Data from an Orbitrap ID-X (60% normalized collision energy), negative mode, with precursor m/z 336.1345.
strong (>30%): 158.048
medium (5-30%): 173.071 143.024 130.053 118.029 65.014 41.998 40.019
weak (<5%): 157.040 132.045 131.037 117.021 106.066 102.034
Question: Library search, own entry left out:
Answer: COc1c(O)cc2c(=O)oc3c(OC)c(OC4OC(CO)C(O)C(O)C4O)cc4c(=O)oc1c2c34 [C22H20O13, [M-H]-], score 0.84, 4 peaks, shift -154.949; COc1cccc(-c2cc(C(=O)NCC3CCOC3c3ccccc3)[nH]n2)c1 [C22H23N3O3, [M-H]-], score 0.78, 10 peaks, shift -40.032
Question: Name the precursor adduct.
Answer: [M-H]-
Question: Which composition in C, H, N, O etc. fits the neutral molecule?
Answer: C19H19N3O3
Question: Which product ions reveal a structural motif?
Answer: 41.998 = cyanate
Question: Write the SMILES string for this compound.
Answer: COc1cccc(-c2cc(C(=O)Nc3cc(CO)ccc3C)[nH]n2)c1
